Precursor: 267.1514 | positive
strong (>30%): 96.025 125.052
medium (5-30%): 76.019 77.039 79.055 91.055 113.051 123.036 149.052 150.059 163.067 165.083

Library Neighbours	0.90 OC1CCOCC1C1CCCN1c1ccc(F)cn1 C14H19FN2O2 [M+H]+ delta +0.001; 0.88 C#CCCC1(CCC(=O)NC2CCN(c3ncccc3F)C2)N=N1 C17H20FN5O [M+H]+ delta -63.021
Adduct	[M+H]+
Candidate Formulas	C15H23O2P (+2.1 ppm), C13H24ClFO2 (-2.9 ppm), C14H19FN2O2 (+4.0 ppm), C9H20ClFN6 (+7.2 ppm), C11H23FN2O2S (-8.7 ppm); 13 CHNOPSFCl formulas within 10 ppm
Formula	C14H19FN2O2
Fragments	165.083 C9H10FN2+, 150.059 C8H7FN2+, 149.052 C8H6FN2+, 125.052 C6H6FN2+, 123.036 C6H4FN2+, 113.051 C5H6FN2+, 96.025 C5H3FN+, 91.055 C7H7+
Groups	alcohol, pyridine, pyrrolidine, aryl fluoride
Smiles	OC1CCOCC1C1CCCN1c1ncccc1F
Name	3-[1-(3-fluoropyridin-2-yl)pyrrolidin-2-yl]oxan-4-ol
Instrument	Bruker timsTOF Pro 2
Collision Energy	60 eV
Ccs	155.1
